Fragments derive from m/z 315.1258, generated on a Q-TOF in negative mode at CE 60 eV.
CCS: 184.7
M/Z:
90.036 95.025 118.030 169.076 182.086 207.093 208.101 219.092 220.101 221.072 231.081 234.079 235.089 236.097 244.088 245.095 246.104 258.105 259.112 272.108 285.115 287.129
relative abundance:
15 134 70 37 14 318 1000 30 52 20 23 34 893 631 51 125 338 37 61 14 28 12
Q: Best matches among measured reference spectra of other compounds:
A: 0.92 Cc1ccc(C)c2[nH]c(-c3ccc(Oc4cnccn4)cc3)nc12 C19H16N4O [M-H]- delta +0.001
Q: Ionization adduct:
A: [M-H]-
Q: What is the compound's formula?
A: C19H16N4O
Q: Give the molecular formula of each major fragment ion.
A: 236.097 C15H12N2O-, 235.089 C15H11N2O-, 208.101 C14H12N2-
Q: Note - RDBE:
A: 14
Q: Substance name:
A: 5,6-dimethyl-2-[4-(pyrazin-2-yloxy)phenyl]-1H-1,3-benzodiazole
Q: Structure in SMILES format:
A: Cc1cc2nc(-c3ccc(Oc4cnccn4)cc3)[nH]c2cc1C
